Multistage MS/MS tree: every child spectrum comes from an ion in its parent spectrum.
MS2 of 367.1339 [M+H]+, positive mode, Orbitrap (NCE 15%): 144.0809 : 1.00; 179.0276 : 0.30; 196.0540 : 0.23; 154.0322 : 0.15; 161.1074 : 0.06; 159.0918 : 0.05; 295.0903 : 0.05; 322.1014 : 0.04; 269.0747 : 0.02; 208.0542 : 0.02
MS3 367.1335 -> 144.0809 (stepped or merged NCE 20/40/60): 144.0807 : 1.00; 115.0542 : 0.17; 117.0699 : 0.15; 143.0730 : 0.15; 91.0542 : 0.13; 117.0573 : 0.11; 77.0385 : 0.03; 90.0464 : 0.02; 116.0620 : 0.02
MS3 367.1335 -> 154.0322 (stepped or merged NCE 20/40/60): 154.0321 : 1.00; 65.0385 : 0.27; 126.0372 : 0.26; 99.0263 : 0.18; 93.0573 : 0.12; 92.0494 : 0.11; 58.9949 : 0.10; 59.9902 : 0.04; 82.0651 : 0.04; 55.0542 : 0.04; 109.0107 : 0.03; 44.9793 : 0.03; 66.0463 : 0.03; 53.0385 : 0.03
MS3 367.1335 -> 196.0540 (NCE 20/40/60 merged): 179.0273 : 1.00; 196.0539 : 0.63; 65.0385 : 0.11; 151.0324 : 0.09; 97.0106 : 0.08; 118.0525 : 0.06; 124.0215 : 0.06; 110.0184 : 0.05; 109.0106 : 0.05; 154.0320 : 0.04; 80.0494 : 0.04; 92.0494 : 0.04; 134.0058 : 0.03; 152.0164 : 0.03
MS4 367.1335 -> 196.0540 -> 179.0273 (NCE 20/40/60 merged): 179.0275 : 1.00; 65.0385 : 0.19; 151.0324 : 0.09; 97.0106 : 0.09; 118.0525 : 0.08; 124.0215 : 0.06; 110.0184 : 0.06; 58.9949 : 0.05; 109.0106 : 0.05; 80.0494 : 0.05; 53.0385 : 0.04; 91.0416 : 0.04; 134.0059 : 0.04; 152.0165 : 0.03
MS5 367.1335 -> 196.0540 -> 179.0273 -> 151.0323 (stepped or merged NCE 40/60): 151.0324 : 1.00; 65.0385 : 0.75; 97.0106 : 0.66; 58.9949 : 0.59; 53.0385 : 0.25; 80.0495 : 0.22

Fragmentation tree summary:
C18H19N6OS+ -(C8H9N5OS)-> C10H10N+
C18H19N6OS+ -(C11H11N5)-> C7H8NOS+
formula: C18H18N6OS
class: Indoles
smiles: Cc1sc(-n2cnnn2)c(C(=O)NCCc2c[nH]c3ccccc23)c1C
